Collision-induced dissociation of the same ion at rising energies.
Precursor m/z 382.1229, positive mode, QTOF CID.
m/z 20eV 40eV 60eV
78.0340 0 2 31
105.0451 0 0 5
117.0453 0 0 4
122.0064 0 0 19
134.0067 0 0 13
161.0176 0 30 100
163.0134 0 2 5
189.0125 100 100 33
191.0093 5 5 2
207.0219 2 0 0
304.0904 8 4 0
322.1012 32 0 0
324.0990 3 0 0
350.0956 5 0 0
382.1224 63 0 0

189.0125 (C9H5N2OS+) is most intense at low collision energy but is overtaken by 161.0176 (C8H5N2S+) at high collision energy.
1. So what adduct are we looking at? [M+H]+
2. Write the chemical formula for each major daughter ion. 322.1012 C18H16N3OS+; 189.0125 C9H5N2OS+; 161.0176 C8H5N2S+; 78.0340 C5H4N+
3. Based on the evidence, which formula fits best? C20H19N3O3S
4. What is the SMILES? CCC(C(=O)OC)N(C(=O)c1csc(-c2ccccn2)n1)c1ccccc1
